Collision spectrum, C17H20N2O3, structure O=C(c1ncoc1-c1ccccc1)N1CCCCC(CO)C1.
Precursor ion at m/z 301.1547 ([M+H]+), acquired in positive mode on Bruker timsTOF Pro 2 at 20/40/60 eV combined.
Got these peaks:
m/z: 301.155; intensity: 953 / m/z: 283.144; intensity: 160 / m/z: 172.040; intensity: 999 / m/z: 144.046; intensity: 483 / m/z: 116.050; intensity: 846 / m/z: 105.034; intensity: 344 / m/z: 89.039; intensity: 269 / m/z: 77.039; intensity: 143
CCS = 166.9
